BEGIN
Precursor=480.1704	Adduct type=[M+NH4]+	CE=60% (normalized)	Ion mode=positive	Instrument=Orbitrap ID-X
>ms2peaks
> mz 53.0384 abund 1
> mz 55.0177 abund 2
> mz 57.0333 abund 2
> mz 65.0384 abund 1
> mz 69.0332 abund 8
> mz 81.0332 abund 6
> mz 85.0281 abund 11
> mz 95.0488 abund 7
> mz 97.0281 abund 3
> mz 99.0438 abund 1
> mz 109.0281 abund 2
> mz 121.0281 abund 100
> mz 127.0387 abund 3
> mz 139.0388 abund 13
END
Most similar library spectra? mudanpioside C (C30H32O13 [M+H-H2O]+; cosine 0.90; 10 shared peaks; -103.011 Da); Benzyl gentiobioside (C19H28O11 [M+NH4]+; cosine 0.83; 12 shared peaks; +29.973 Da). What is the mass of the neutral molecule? 462.1373. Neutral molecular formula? C19H26O13. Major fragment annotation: 139.0388 C7H7O3+; 121.0281 C7H5O2+; 95.0488 C6H7O+; 85.0281 C4H5O2+; 69.0332 C4H5O+. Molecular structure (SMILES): OC1C(O)C(CO)OC1(CO)OC1OC(COC(=O)c2ccc(O)cc2)C(O)C(O)C1O. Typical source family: Bignoniaceae.
